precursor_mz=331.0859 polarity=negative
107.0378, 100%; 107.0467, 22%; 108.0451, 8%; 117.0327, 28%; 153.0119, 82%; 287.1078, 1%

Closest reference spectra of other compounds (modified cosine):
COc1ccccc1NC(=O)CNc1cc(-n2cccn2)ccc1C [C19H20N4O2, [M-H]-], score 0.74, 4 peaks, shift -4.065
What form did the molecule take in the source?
[M-H]-
Neutral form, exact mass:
332.0928
Candidate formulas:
C10H23Cl2N4O2P (-1.2 ppm), C17H17ClN2O3 (+1.2 ppm), C13H18F2N4S2 (-2.8 ppm), C10H19F3N4OS2 (-6.2 ppm), C12H17FN4O4S (-6.9 ppm); 82 CHNOPSFCl formulas within 10 ppm
What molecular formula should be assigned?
C17H17ClN2O3
Which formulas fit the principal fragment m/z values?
153.0119 C8H6ClO-; 117.0327 C8H5O-; 108.0451 C6H6NO-
Which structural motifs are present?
amide, methoxy, benzene ring, pyridine, aryl chloride
Please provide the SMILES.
COc1cc(CCNC(=O)C2COc3ccc(Cl)cc32)ccn1
Which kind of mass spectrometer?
Bruker timsTOF Pro 2
Which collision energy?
60 eV
CCS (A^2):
180.4
